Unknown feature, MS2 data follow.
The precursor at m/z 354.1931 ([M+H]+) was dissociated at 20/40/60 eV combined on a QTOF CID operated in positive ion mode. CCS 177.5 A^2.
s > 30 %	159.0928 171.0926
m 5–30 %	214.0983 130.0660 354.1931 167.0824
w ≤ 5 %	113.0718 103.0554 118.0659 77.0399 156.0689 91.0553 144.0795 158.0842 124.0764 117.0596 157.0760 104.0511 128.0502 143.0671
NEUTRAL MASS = 353.1852
PRECURSOR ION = C19H24N5O2+
FRAGMENTS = 214.0983 C12H12N3O+, 171.0926 C11H11N2+, 159.0928 C10H11N2+
DIAGNOSTIC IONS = 77.0399 = phenyl
FORMULA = C19H23N5O2
RDBE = 11
GROUPS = lactam; urea; benzene ring; pyrrolidine; pyrazole
SMILES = Cc1nn(-c2ccccc2)cc1CNC(=O)N1CCC2(CNC(=O)C2)C1
